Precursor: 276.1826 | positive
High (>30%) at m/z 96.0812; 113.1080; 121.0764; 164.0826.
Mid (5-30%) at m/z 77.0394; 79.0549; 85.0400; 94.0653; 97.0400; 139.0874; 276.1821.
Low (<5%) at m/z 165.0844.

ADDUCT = [M+H]+
CANDIDATE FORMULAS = C14H21N5O (+2.6 ppm), C12H26N3O2P (-3.4 ppm), C9H21F4N5 (+7.3 ppm); 8 CHNOPSFCl formulas within 10 ppm
FORMULA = C14H21N5O
NAME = rac-(1R,5S)-1-amino-N-[2-(5-methylpyrazin-2-yl)ethyl]-3-azabicyclo[3.2.0]heptane-3-carboxamide
SMILES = Cc1cnc(CCNC(=O)N2CC3CCC3(N)C2)cn1
INSTRUMENT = Bruker timsTOF Pro 2
COLLISION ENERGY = stepped 20/40/60 eV
CCS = 168.7
